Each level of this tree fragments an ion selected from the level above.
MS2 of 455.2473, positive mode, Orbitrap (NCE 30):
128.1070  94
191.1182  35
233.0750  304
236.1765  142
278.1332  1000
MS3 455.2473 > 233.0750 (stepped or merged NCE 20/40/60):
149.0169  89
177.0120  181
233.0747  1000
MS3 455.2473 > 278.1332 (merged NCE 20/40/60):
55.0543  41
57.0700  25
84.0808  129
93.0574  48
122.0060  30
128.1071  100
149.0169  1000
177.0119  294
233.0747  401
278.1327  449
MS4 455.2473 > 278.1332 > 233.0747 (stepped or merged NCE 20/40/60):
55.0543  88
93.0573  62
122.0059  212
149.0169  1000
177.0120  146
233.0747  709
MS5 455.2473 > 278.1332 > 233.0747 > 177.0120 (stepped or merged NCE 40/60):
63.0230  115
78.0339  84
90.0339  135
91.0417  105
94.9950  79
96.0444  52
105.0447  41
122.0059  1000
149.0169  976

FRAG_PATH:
C25H35N4O2S+ -(C13H22N2O)-> C12H13N2OS+
C25H35N4O2S+ -(C11H15NO)-> C14H20N3OS+ -(C2H7N)-> C12H13N2OS+ -(C4H8)-> C8H5N2OS+
adduct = [M+H]+
formula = C25H34N4O2S
name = Tenovin-6
smiles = CN(C)CCCCC(=O)Nc1ccc(NC(=S)NC(=O)c2ccc(C(C)(C)C)cc2)cc1
